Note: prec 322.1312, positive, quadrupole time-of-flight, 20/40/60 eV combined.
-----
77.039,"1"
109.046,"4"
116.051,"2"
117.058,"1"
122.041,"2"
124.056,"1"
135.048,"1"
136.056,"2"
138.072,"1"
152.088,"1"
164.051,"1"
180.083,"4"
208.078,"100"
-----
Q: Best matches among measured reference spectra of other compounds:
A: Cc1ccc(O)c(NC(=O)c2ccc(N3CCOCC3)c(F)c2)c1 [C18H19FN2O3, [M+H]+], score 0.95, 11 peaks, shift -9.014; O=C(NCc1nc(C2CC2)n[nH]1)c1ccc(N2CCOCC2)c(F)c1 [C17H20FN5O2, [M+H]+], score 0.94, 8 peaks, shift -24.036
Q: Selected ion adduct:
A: [M+H]+
Q: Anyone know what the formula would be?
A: C14H16FN5O3
Q: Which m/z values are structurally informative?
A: 109.046 = fluorobenzyl
Q: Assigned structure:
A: O=C(NCc1n[nH]c(=O)[nH]1)c1ccc(N2CCOCC2)c(F)c1
